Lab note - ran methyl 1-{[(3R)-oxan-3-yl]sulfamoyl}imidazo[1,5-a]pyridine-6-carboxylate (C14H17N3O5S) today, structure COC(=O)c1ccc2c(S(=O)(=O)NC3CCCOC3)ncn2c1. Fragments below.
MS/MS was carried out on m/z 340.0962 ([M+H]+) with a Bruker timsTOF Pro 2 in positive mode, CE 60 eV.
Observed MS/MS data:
BEGIN PEAKS
90.034 : 6
92.050 : 15
93.021 : 6
103.029 : 2
108.044 : 2
117.045 : 10 [C7H5N2+]
120.045 : 23
136.040 : 100
144.033 : 3
145.040 : 6 [C8H5N2O+]
147.056 : 8 [C8H7N2O+]
148.040 : 13
150.055 : 3
154.050 : 4
175.051 : 6 [C9H7N2O2+]
END PEAKS
